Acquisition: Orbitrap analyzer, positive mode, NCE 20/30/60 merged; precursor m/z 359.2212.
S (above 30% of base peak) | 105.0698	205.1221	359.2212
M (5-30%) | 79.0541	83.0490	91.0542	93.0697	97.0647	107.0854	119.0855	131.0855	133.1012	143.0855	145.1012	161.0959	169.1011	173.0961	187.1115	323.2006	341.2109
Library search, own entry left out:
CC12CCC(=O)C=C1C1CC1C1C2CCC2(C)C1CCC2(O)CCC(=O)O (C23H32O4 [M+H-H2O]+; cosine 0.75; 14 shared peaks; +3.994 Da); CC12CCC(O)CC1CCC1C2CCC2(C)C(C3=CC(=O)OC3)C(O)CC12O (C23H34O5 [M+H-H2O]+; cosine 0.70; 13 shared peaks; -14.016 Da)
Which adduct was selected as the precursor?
[M+H]+
Provide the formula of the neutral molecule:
C22H30O4
Assigned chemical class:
Steroids and steroid derivatives / Androstane steroids
SMILES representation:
CC12CCC(=O)C=C1C=CC1C2CCC2(C)C1CCC2(O)CCC(=O)O
State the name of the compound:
Canrenoic acid
